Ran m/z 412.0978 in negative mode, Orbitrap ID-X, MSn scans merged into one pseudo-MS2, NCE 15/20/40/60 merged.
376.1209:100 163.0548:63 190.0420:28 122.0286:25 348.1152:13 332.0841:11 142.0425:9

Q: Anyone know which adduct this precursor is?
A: [M+Cl]-
Q: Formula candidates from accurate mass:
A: C14H23F4NO4S (0.0 ppm), C20H16FN5O2 (-1.1 ppm), C14H21ClFN5O4 (+4.7 ppm); 51 CHNOPSFCl formulas within 5 ppm
Q: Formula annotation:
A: C20H16FN5O2
Q: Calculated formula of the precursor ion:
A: C20H16ClFN5O2-
Q: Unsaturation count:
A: 15
Q: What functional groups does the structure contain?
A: amide; methoxy; benzene ring; aryl fluoride
Q: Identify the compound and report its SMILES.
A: COc1ccc(C(=O)Nc2ccc(F)c(-n3nnnc3C)c2)c2ccccc12
